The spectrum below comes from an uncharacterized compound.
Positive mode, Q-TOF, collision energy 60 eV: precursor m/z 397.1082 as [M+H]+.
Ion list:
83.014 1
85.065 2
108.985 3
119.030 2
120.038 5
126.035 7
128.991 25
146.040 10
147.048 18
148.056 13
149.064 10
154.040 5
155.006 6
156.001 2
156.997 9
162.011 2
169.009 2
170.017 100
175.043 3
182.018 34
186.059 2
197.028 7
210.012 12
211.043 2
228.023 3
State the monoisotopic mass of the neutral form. 396.1001. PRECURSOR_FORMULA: C17H19ClFN4O4+. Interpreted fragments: 154.040 C9H4N3+, 128.991 C6H3ClF+, 108.985 C6H2Cl+. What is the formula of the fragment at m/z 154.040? C9H4N3+. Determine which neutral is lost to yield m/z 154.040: C8H15ClFNO4. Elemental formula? C17H18ClFN4O4. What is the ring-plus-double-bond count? 10. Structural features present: carboxylic acid; amide; benzene ring; aryl fluoride; aryl chloride. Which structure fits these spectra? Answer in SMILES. Cc1c(C(=O)N(CC(=O)O)C2CCOCC2)nnn1-c1ccc(F)c(Cl)c1. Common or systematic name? 2-{1-[1-(3-chloro-4-fluorophenyl)-5-methyl-1H-1,2,3-triazol-4-yl]-N-(oxan-4-yl)formamido}acetic acid.
